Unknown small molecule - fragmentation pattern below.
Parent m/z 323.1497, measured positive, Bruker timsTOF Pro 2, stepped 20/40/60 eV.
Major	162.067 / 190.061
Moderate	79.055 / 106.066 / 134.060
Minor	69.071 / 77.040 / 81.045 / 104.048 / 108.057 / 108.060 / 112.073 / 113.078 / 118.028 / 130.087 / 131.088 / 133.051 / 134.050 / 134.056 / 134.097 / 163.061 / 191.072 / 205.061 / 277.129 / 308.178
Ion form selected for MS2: [M+H]+. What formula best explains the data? C18H18N4O2. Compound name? N-(2,3-dihydro-1H-inden-5-yl)-2-{5-methyl-7-oxo-4H,7H-pyrazolo[1,5-a]pyrimidin-6-yl}acetamide. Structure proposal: c12ccc(NC(=O)Cc3c(C)[nH]c4ccnn4c3=O)cc1CCC2.
